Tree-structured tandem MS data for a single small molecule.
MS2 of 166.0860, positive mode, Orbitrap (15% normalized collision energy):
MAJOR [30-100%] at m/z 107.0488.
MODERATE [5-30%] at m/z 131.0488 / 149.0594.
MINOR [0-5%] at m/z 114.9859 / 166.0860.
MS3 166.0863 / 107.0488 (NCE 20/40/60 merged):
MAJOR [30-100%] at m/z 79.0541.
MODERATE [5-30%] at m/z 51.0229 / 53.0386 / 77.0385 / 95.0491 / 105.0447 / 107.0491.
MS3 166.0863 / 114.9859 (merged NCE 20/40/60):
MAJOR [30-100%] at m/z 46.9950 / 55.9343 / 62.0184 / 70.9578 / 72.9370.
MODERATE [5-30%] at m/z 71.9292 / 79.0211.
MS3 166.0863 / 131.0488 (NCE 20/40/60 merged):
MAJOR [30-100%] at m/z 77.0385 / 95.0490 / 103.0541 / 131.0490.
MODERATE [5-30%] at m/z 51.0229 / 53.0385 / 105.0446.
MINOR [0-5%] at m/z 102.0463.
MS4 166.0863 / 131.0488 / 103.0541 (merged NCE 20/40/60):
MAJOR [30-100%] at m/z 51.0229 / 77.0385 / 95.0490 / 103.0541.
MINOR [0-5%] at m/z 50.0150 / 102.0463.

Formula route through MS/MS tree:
C9H12NO2+, minus C2H5NO gives C7H7O+
C9H12NO2+, minus H5NO gives C9H7O+, minus CO gives C8H7+
- Precursor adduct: [M+H]+
- So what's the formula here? C9H11NO2
- Which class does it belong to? Carboxylic acids and derivatives
- Enter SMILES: O=C(O)CC(N)c1ccccc1
